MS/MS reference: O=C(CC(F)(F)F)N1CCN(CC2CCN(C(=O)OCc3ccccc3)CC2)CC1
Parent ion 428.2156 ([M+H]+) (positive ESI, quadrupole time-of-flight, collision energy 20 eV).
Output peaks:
strong (>30%): 91.055 188.144 428.216
medium (5-30%): 96.081 292.164 336.154 384.226
weak (<5%): 98.097 232.134 320.158
